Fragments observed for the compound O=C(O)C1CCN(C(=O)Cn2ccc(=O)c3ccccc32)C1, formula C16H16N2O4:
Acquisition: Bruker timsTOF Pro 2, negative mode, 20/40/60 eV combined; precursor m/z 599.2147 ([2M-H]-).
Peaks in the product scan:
299.1047 100 C16H15N2O4-
158.0610 26 C10H8NO-
255.1143 17 C15H15N2O2-
184.0408 10 C11H6NO2-
114.0555 6 C5H8NO2-
